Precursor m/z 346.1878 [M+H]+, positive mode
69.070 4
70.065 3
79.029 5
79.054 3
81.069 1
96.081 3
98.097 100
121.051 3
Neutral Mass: 345.1801
Formula: C17H23N5O3
Groups: amide, piperidine, pyrimidine
Smiles: CC(C)(C)C(=O)N1CCC(Cn2c(-c3ncccn3)noc2=O)CC1
Instrument: Bruker timsTOF Pro 2
Collision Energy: 60 eV
Ccs: 181.9
